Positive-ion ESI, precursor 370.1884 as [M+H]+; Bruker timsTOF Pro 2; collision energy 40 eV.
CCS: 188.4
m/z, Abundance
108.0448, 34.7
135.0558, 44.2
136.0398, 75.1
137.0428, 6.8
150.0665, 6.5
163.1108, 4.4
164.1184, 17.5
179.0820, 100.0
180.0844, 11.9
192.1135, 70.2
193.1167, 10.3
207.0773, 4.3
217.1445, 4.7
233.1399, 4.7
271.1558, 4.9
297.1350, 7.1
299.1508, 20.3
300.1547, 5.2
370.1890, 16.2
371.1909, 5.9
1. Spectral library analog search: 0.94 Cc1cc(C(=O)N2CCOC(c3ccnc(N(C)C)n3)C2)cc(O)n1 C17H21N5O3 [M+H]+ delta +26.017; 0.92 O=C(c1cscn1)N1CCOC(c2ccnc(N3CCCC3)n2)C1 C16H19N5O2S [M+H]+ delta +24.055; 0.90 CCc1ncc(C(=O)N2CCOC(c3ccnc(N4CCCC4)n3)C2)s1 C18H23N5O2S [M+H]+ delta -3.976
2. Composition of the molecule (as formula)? C19H23N5O3
3. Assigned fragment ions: 297.1350 C16H17N4O2+, 192.1135 C10H14N3O+, 179.0820 C9H11N2O2+, 164.1184 C9H14N3+, 150.0665 C7H8N3O+, 136.0398 C7H6NO2+, 135.0558 C7H7N2O+, 108.0448 C6H6NO+
4. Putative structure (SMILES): Cc1cc(C(=O)N2CCOC(c3ccnc(N4CCCC4)n3)C2)cc(O)n1
5. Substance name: 6-methyl-4-{2-[2-(pyrrolidin-1-yl)pyrimidin-4-yl]morpholine-4-carbonyl}pyridin-2-ol
